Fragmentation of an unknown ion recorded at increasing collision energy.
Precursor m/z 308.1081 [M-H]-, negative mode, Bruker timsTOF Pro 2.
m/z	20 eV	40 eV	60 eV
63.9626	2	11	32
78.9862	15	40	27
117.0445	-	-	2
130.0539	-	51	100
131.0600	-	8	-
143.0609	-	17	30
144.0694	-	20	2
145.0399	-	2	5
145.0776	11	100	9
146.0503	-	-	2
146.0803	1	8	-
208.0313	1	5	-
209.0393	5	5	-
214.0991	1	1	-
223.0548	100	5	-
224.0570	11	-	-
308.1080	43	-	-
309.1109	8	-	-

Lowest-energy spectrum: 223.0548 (C10H11N2O2S-) on top. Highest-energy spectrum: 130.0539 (C8H6N2-) on top.
Elemental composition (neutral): C14H19N3O3S
Library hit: 2-[2-(methanesulfonylmethyl)-1H-1,3-benzodiazol-1-yl]-N-(propan-2-yl)acetamide
Connectivity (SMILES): CC(C)NC(=O)Cn1c(CS(C)(=O)=O)nc2ccccc21
